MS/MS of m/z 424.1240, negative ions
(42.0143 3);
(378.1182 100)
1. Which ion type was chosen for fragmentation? [M+HCOO]-
2. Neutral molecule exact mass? 379.1256
3. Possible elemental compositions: C17H16F3N5O2 (+0.5 ppm), C14H17F4N5O3 (-2.5 ppm), C12H17ClF3N9 (+2.8 ppm), C12H25ClF2N3O4P (+4.9 ppm); 58 CHNOPSFCl formulas within 5 ppm
4. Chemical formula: C17H16F3N5O2
5. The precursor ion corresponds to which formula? C18H17F3N5O4-
6. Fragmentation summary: 378.1182 C17H15F3N5O2-
7. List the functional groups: amide, lactam, aniline nitrogen, benzene ring, pyrimidine, trifluoromethyl
8. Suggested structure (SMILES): O=C1CC(CNC(=O)c2cccc(Nc3nccc(C(F)(F)F)n3)c2)CN1
9. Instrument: Orbitrap ID-X
10. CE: NCE 20
